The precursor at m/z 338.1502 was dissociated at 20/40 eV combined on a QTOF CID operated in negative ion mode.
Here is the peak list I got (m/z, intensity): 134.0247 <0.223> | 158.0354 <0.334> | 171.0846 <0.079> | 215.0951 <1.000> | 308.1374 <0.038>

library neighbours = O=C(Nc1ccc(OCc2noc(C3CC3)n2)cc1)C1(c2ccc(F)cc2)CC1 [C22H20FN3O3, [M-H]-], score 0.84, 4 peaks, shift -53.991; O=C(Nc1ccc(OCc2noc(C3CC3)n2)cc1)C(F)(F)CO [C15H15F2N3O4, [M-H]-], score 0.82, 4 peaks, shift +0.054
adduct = [M-H]-
formula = C19H21N3O3
rdbe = 11
smiles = O=C(Nc1ccc(OCc2noc(C3CC3)n2)cc1)C1CC=CCC1
